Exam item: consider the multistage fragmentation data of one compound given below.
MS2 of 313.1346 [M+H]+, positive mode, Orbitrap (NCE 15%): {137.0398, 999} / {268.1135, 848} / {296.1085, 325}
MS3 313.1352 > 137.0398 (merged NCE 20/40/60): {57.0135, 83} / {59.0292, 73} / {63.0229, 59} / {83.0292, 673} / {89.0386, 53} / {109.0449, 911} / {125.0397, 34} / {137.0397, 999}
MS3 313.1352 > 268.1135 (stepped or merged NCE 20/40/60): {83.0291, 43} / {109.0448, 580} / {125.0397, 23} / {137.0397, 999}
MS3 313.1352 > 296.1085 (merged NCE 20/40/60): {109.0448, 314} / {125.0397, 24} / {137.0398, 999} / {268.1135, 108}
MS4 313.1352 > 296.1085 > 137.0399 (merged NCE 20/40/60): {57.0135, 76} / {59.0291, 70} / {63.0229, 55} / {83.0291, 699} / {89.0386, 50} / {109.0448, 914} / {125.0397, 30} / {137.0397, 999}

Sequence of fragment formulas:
C18H18FN2O2+ -(C10H12N2O)-> C8H6FO+
C18H18FN2O2+ -(CH3NO)-> C17H15FNO+
C18H18FN2O2+ -(H3N)-> C18H15FNO2+ -(C10H9NO)-> C8H6FO+
formula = C18H17FN2O2
smiles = Cc1cc(F)ccc1C(=O)N1Cc2ccccc2CC1C(N)=O
